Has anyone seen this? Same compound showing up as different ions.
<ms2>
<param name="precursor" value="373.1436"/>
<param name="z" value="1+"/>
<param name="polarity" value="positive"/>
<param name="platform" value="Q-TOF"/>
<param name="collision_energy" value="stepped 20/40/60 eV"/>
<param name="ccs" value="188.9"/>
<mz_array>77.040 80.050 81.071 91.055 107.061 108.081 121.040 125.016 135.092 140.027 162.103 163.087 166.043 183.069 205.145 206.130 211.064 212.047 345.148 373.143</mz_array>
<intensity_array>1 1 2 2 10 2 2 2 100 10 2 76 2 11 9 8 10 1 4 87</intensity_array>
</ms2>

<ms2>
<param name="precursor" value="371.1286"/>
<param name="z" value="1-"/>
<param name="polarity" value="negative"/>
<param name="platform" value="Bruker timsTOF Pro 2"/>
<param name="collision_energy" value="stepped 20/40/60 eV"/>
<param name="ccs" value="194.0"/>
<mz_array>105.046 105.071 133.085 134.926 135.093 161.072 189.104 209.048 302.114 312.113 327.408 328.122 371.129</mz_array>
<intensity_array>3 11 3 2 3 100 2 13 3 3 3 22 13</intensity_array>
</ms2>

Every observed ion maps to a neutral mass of 372.1363 from 373.1436 as [M+H]+, 372.1359 from 371.1286 as [M-H]-.
Formula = C19H21ClN4O2
Fragments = from the [M-H]- precursor, 328.122 C18H19ClN3O-; 209.048 C10H10ClN2O-; 161.072 C9H9N2O-; 135.093 C8H11N2-; 105.046 C6H5N2-
Smiles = O=C1NCCN(C(=O)Cc2n[nH]c3c2CCCC3)C1c1ccccc1Cl
